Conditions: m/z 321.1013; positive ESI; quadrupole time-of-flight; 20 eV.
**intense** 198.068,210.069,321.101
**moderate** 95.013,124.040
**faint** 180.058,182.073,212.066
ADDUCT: [M+H]+
FORMULA: C16H17ClN2O3
SMILES: O=C(NCc1cc(Cl)ccc1N1CCOCC1)c1ccco1
NAME: N-{[5-chloro-2-(morpholin-4-yl)phenyl]methyl}furan-2-carboxamide
